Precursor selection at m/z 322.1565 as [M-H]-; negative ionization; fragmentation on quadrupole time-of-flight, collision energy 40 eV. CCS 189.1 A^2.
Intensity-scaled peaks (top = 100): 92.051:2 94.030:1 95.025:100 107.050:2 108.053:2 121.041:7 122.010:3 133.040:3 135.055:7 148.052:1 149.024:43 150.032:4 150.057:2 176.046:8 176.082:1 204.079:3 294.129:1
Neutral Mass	323.1634
Fragments	176.046 C8H6N3O2-; 150.032 C6H4N3O2-; 149.024 C6H3N3O2-; 95.025 C4H3N2O-
Formula	C19H21N3O2
Rdbe	11
Smiles	Cc1ccccc1C1CC(N(C(=O)c2ccc(=O)[nH]n2)C2CC2)C1
